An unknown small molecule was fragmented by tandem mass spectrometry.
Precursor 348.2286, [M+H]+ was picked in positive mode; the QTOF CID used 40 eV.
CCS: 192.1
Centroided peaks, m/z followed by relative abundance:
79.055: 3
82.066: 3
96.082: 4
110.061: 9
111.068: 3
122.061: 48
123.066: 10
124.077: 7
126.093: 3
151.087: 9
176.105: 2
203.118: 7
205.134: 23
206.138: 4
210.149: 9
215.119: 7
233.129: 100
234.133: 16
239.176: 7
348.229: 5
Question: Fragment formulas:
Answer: 233.129 C13H17N2O2+; 205.134 C12H17N2O+; 122.061 C7H8NO+
Question: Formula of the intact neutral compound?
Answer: C19H29N3O3
Question: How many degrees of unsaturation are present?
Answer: 7
Question: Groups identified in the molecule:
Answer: amide, methoxy, tertiary amine, pyridine, piperidine, morpholine
Question: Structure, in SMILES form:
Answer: COc1cccc(CN2CCC(C(=O)N3CC(C)OC(C)C3)CC2)n1
Question: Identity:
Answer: 4-{1-[(6-methoxypyridin-2-yl)methyl]piperidine-4-carbonyl}-2,6-dimethylmorpholine
